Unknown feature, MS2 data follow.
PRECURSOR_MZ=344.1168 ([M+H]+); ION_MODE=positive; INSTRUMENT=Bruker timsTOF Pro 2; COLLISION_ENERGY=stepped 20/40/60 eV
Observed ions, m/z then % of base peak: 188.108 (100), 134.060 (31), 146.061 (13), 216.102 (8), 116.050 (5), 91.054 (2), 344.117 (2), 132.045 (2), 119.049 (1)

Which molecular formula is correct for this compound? C18H18ClN3O2. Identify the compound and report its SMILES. CC(C)C(C(=O)Nc1cncc(Cl)c1)N1Cc2ccccc2C1=O.
